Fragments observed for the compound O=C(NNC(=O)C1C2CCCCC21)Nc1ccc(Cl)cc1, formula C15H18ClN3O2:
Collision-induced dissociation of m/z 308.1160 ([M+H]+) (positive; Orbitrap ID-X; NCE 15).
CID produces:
mz,intensity,formula
79.0538,3,C6H7+
95.0851,8,C7H11+
123.0801,81,C8H11O+
128.0259,7,C6H7ClN+
155.1176,100,C8H15N2O+
181.0972,12,C9H13N2O2+
